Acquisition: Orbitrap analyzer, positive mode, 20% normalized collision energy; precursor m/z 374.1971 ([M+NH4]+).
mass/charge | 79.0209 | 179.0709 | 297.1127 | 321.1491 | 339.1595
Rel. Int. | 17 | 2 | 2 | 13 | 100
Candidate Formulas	C14H21F5N4O (-0.8 ppm), C21H24O5 (+2.5 ppm), C13H28N2O7S (+4.4 ppm), C19H21FN4O2 (-4.4 ppm), C13H29ClN4O3S (-4.5 ppm); 31 CHNOPSFCl formulas within 5 ppm
Formula	C21H24O5
Class	Stilbenes
Smiles	COc1cc(CCc2ccccc2)c(C(=O)O)c2c1CC(C(C)(C)O)O2
